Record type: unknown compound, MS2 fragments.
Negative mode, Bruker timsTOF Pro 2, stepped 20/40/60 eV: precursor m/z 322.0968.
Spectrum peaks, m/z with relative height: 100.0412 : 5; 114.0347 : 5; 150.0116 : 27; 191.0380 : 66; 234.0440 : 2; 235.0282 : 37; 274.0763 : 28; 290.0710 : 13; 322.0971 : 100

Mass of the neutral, [M-H]- basis: 322.0968 + 1.0073 = 323.1041 Da
Elemental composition C15H18ClN3O3 (+1.3 ppm, RDBE 8), picked from 55 formulas within 10 ppm.
Fragment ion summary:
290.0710 C14H13ClN3O2-, loss of CH4O
274.0763 C14H13ClN3O-, loss of CH4O2
191.0380 C10H8ClN2-, loss of C5H9NO3
100.0412 C4H6NO2-, loss of C11H11ClN2O
Pieces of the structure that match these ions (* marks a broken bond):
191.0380 *c1cn(-c2ccc(Cl)cc2)nc1C
Output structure Cc1nn(-c2ccc(Cl)cc2)cc1C(=O)NC(C)(CO)CO, formula C15H18ClN3O3.
